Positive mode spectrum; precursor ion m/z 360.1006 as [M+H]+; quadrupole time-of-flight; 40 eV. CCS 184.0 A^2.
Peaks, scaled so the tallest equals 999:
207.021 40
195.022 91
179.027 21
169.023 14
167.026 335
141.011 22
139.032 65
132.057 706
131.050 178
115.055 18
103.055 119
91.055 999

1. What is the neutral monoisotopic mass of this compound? 359.0924
2. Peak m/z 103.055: C8H7+
3. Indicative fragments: 91.055 = benzyl/tropylium
4. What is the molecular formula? C19H18ClNO4
5. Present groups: carboxylic acid; amide; benzene ring; aryl chloride
6. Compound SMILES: C(=O)(O)CN(Cc1ccccc1)C(=O)C1COc2ccc(Cl)cc2C1
